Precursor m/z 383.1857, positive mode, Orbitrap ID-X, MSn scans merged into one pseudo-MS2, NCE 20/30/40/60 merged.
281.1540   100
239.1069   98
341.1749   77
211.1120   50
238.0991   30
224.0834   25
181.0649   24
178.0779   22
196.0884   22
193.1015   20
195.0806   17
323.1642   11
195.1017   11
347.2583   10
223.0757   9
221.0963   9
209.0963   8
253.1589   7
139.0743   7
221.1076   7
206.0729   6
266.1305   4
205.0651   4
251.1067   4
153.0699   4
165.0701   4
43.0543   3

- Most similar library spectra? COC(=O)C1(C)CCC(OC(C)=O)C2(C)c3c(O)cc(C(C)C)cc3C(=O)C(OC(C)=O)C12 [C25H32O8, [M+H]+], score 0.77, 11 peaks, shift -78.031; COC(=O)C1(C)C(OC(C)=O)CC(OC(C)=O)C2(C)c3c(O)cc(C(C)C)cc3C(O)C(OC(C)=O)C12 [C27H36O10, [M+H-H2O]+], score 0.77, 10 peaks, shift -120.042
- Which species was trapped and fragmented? [M+H-2H2O]+
- Formula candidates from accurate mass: C16H36ClN2O6P (-1.0 ppm), C23H30O7 (+1.0 ppm), C13H28F2N6O7 (+1.9 ppm); 63 CHNOPSFCl formulas within 5 ppm
- Molecular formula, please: C23H30O7
- Key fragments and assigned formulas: 341.1749 C21H25O4+; 281.1540 C19H21O2+; 239.1069 C16H15O2+
- Identify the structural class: Lipids and lipid-like molecules > Prenol lipids > Diterpenoids
- In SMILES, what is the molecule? c1c(C(C)C)cc(O)c2c1C(O)C(OC(C)=O)C1C(C)(C(=O)OC)CCC(=O)C21C
